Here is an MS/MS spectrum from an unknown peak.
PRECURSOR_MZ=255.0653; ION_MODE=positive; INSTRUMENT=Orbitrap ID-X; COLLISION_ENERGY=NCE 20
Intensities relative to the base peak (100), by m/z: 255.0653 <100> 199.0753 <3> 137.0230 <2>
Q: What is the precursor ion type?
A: [M+H]+
Q: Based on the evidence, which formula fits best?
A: C15H10O4
Q: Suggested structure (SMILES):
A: O=C1C(=Cc2ccc(O)cc2)Oc2cc(O)ccc21
Q: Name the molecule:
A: Hispidol
Q: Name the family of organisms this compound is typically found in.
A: Fabaceae
